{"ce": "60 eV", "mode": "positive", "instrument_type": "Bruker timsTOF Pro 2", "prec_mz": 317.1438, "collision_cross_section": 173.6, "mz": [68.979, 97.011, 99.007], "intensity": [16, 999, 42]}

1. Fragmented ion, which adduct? [M+H]+
2. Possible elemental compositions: C16H20N4OS (+2.3 ppm), C21H17FN2 (-3.3 ppm), C8H24N6O3S2 (+4.4 ppm), C10H25ClN4O3S (+9.3 ppm), C13H16N8O2 (-9.8 ppm); 43 CHNOPSFCl formulas within 10 ppm
3. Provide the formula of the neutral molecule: C16H20N4OS
4. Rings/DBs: 9
5. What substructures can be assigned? amide, thiophene
6. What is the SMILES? CN(C(=O)c1cn(Cc2cccs2)nn1)C(C1CC1)C1CC1
